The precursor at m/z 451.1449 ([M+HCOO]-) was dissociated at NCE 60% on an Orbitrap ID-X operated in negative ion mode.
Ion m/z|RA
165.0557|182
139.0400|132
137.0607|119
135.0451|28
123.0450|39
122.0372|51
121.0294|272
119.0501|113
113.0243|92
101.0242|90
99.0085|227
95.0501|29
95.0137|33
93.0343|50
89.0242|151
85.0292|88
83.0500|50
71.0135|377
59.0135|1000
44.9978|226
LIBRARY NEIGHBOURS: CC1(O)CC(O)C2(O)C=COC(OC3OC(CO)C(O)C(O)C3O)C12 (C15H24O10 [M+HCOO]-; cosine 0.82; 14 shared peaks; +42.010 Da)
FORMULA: C17H26O11
RDBE: 5
CLASS: Terpene glycosides
SMILES: CC(=O)OC1(C)CC(O)C2(O)C=COC(OC3OC(CO)C(O)C(O)C3O)C12
NAME: 8-O-Acetylharpagide
